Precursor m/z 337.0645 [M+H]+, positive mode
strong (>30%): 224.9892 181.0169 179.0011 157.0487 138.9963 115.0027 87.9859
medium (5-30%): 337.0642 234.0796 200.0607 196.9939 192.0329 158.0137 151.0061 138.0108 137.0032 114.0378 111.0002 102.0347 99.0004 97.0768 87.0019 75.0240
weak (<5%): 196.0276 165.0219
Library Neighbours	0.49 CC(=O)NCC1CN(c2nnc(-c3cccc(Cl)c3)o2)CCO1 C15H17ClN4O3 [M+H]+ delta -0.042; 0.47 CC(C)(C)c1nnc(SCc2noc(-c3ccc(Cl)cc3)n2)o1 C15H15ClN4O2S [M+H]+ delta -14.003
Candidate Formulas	C13H13ClN6OS (+3.6 ppm), C9H19Cl2FN4O2S (-5.2 ppm), C10H23Cl2N2O2PS (-6.7 ppm); 115 CHNOPSFCl formulas within 10 ppm
Formula	C13H13ClN6OS
Precursor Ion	C13H14ClN6OS+
Fragments	224.9892 C9H6ClN2OS+; 196.9939 C8H6ClN2S+; 181.0169 C8H6ClN2O+; 179.0011 C8H4ClN2O+; 151.0061 C7H4ClN2+; 111.0002 C6H4Cl+; 87.0019 C2H3N2S+; 75.0240 C6H3+
Rdbe	10
Groups	thioether, benzene ring, aryl chloride
Smiles	CCCn1nnnc1CSc1nnc(-c2ccccc2Cl)o1
Instrument	Bruker timsTOF Pro 2
Collision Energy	20/40/60 eV combined
